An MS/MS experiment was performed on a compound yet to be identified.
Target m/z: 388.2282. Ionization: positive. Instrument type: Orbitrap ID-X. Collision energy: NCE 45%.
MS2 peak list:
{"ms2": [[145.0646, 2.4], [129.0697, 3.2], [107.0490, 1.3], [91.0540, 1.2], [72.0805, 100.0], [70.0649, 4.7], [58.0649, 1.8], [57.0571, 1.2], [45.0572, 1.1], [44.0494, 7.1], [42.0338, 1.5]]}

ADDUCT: [M+H]+
FORMULA: C26H29NO2
NP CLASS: Shikimates and Phenylpropanoids / Flavonoids
SMILES: CCC(=C(c1ccc(O)cc1)c1ccc(OCCN(C)C)cc1)c1ccccc1
NAME: 4-Hydroxytamoxifen
